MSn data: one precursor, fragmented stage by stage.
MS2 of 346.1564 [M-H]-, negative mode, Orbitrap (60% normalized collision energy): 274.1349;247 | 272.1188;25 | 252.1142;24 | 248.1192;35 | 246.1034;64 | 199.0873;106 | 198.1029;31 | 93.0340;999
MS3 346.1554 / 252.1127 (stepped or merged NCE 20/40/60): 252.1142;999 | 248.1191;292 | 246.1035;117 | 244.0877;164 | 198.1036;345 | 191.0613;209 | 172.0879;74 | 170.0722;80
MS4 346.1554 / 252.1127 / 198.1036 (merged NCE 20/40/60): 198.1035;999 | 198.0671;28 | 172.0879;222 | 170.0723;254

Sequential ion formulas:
C21H20N3O2-, minus C6H6O gives C15H14N3O-, minus C3H2O gives C12H12N3-
Formula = C21H21N3O2
Smiles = CC(Oc1ccccc1)C(=O)Nc1cccc(-c2cnc3n2CCC3)c1
